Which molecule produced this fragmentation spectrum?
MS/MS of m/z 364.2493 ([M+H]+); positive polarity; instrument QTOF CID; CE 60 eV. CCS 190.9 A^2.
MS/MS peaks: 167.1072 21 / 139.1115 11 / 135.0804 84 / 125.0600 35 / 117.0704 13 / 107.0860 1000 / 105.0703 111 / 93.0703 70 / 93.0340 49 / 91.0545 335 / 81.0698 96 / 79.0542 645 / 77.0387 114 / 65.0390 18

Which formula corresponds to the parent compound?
C21H33NO4
Structure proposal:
COC(=O)C12CCC(C(=O)N3CC(C)(C)OC4(CCCC4)C3)(CC1)CC2
